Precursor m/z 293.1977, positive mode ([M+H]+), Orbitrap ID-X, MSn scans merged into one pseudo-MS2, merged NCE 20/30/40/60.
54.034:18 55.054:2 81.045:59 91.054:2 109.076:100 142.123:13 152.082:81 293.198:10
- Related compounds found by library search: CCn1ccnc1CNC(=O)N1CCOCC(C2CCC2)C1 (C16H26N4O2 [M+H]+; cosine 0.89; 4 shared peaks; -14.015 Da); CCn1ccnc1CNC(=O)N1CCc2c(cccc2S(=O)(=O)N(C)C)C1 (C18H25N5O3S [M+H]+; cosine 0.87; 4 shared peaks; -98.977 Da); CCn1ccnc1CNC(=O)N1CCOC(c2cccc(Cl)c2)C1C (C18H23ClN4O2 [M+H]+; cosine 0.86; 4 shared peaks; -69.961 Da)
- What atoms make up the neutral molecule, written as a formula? C15H24N4O2
- Peak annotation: 152.082 C7H10N3O+, 109.076 C6H9N2+, 81.045 C4H5N2+
- Proposed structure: CCn1ccnc1CNC(=O)N1CC(C)(C)C2COCC21
